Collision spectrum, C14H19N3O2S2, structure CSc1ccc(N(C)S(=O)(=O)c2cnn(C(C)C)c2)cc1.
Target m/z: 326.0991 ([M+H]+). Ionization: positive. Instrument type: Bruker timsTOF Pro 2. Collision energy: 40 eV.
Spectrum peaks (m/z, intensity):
105.0577(37); 109.0111(48); 133.0073(145); 136.0222(47); 137.0299(310); 138.0373(166); 152.0532(999); 172.0880(48)
